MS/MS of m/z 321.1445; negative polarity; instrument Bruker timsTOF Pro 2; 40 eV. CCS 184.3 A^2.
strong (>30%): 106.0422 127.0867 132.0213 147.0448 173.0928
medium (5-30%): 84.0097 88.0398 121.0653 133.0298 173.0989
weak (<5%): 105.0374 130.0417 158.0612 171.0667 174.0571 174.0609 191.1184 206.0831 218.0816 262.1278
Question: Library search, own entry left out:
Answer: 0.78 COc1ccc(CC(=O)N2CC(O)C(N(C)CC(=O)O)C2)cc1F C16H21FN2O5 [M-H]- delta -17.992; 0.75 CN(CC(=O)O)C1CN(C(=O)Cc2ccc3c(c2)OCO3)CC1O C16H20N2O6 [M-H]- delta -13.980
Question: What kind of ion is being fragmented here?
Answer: [M-H]-
Question: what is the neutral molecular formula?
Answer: C16H22N2O5
Question: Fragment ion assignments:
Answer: 173.0928 C7H13N2O3-, 147.0448 C9H7O2-, 133.0298 C8H5O2-, 132.0213 C8H4O2-, 127.0867 C6H11N2O-, 121.0653 C8H9O-, 106.0422 C7H6O-, 84.0097 C3H2NO2-
Question: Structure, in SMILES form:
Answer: COc1ccc(CC(=O)N2CC(O)C(N(C)CC(=O)O)C2)cc1
Question: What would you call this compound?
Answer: 2-{[(4R)-4-hydroxy-1-[2-(4-methoxyphenyl)acetyl]pyrrolidin-3-yl](methyl)amino}acetic acid
